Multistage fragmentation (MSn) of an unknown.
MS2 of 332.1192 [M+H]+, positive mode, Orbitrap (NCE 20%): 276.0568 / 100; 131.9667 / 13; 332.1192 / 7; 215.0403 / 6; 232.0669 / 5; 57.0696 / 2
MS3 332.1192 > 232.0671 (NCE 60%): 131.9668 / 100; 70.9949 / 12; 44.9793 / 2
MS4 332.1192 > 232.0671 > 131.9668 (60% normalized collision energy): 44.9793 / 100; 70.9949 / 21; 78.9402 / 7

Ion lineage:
C14H23ClN3O2S+ -(C5H8O2)-> C9H15ClN3S+ -(C5H12N2)-> C4H3ClNS+
{"formula": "C14H22ClN3O2S", "smiles": "CC(C)(C)OC(=O)NC1CCN(Cc2cnc(Cl)s2)CC1"}
